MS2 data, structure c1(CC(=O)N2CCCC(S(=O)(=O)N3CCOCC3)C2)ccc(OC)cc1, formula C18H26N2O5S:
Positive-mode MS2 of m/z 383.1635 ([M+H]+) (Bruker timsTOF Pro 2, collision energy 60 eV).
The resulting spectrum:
(77.0388 0.06)
(78.0464 0.05)
(84.0811 0.57)
(91.0542 0.09)
(121.0651 1.00)
CCS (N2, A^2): 188.7
